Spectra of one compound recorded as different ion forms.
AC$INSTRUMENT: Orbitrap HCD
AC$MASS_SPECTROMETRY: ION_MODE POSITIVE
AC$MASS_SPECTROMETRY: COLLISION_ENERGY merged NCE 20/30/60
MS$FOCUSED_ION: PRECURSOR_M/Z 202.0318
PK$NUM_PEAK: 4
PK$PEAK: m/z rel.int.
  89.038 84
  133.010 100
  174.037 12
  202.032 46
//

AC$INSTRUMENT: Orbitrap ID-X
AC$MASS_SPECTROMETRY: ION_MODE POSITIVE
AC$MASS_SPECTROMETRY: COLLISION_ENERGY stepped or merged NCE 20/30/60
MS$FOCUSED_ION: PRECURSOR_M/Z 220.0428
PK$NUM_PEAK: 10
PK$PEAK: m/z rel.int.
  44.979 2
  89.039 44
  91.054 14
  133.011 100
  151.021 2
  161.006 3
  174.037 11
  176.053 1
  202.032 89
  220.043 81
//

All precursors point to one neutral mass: 219.0351 from 202.0318 as [M+H-H2O]+, 219.0355 from 220.0428 as [M+H]+.
FORMULA	C11H9NO2S
FRAGMENTS	from the [M+H-H2O]+ precursor, 174.037 C10H8NS+
SMILES	Cc1nc(-c2ccccc2)c(C(=O)O)s1
